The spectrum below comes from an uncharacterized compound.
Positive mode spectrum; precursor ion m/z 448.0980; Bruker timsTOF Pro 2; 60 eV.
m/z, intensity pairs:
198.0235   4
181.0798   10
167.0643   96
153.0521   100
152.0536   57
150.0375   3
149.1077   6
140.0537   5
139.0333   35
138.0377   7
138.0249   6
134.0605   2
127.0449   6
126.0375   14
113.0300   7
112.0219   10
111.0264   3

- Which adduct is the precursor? [M+H]+
- what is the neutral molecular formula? C18H20F3N3O3S2
- Proposed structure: Cc1nc2c(s1)C(N(C)S(=O)(=O)c1ccc(C(=O)NCC(F)(F)F)cc1)CCC2
